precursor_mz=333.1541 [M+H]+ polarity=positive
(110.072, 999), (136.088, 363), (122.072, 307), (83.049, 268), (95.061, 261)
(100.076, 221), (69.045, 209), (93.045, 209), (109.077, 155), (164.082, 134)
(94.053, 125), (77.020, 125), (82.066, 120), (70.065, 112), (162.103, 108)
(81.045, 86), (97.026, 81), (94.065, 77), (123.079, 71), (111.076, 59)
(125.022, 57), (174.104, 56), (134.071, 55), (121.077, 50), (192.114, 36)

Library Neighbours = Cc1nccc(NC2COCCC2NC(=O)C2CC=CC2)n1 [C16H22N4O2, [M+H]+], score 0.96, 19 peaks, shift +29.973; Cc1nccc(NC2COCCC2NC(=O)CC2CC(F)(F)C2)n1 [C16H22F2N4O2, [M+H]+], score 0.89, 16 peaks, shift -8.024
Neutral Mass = 332.1460
Candidate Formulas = C14H19F3N4O2 (+2.4 ppm), C12H25FO9 (-4.3 ppm), C20H17FN4 (+9.3 ppm), C13H25N4O2PS (+9.8 ppm); 52 CHNOPSFCl formulas within 10 ppm
Formula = C14H19F3N4O2
Smiles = Cc1nccc(NC2COCCC2NC(=O)CCC(F)(F)F)n1
Instrument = Bruker timsTOF Pro 2
Collision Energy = 60 eV
Ccs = 173.8
